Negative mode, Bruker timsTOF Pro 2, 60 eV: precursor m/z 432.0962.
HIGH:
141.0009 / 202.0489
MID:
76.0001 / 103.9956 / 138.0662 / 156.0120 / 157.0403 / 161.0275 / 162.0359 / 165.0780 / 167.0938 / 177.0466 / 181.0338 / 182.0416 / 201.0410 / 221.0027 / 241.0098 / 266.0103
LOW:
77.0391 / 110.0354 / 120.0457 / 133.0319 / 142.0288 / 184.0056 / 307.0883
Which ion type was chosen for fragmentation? [M-H]-. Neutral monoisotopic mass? 433.1032. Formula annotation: C16H18F3N5O4S. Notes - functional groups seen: amide; sulfonamide; benzene ring; piperidine; trifluoromethyl. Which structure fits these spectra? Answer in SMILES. O=C(NCC(F)(F)F)c1cccc(S(=O)(=O)N2CCCC(c3nc(=O)[nH][nH]3)C2)c1. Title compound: 3-{[3-(5-oxo-2,5-dihydro-1H-1,2,4-triazol-3-yl)piperidin-1-yl]sulfonyl}-N-(2,2,2-trifluoroethyl)benzamide.
